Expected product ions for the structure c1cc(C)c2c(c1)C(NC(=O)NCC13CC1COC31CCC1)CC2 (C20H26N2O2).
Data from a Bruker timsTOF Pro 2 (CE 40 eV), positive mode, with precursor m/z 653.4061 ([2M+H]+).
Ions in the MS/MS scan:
119.086 17 C9H11+
125.097 14 C8H13O+
131.086 37 C10H11+
136.112 24 C9H14N+
154.123 17 C9H16NO+
179.119 15 C10H15N2O+
197.129 58 C10H17N2O2+
327.208 100 C20H27N2O2+
CCS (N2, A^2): 264.1
